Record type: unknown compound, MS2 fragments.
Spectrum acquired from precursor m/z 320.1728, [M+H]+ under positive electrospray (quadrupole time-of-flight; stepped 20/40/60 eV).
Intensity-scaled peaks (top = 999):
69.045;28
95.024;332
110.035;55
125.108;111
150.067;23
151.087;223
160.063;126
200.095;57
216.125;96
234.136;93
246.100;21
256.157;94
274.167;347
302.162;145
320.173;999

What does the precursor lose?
H2O (water) to 302.162, CH2O2 (formic acid (or H2O + CO)) to 274.167
Formula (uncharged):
C15H21N5O3
Groups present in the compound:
carboxylic acid, amide, pyrazole
Deduced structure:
CC(C)Cn1cc(C(=O)Nc2ccn(C(C)(C)C(=O)O)n2)cn1
